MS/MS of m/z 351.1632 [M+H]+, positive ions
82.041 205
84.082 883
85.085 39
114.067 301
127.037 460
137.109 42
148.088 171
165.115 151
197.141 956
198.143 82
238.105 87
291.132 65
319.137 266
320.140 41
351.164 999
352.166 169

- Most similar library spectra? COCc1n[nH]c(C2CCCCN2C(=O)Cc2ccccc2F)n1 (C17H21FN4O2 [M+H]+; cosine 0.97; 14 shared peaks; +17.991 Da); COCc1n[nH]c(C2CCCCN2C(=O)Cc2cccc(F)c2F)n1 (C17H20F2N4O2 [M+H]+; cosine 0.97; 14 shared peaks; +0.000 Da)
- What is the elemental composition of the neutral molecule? C17H20F2N4O2
- Which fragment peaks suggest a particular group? 84.082 = tetrahydropyridinium (piperidine type)
- Any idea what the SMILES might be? COCc1n[nH]c(C2CCCCN2C(=O)Cc2ccc(F)cc2F)n1
- Instrument: Bruker timsTOF Pro 2
- CE: stepped 20/40/60 eV
- CCS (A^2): 179.4
